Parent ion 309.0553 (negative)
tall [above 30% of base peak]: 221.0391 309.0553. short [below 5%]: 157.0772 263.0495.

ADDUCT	[M-H]-
NEUTRAL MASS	310.0623
CANDIDATE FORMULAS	C13H14N2O5S (+0.8 ppm), C6H17ClF2N6S2 (+4.2 ppm), C7H17Cl2FN4O4 (+4.8 ppm), C13H17ClF2O2S (+6.4 ppm), C11H11FN6O2S (-7.2 ppm); 78 CHNOPSFCl formulas within 10 ppm
FORMULA	C13H14N2O5S
PRECURSOR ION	C13H13N2O5S-
SMILES	c1cc(S(=O)(=O)NCC(O)C(=O)O)c2cccnc2c1C
INSTRUMENT	Bruker timsTOF Pro 2
COLLISION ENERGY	20 eV
CCS	177.7
